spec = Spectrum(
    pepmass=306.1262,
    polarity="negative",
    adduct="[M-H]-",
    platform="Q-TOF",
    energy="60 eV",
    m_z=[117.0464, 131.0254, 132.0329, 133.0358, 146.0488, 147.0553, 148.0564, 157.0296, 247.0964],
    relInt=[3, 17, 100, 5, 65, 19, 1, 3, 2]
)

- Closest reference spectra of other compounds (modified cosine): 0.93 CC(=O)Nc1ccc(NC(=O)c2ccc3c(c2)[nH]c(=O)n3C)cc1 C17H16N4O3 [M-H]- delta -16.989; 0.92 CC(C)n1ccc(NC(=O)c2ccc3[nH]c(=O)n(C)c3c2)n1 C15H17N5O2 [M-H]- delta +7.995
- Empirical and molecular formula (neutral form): C18H17N3O2
- Key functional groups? amide; benzene ring; imidazole
- Structure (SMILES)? Cn1c(=O)[nH]c2ccc(C(=O)NCC3Cc4ccccc43)cc21
